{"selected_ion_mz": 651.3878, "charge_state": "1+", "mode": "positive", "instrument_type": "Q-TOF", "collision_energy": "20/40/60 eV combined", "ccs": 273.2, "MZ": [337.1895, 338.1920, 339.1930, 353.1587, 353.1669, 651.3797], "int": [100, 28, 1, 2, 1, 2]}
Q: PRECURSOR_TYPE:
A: [2M+Na]+
Q: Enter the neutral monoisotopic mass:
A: 314.1994
Q: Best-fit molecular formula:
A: C19H26N2O2
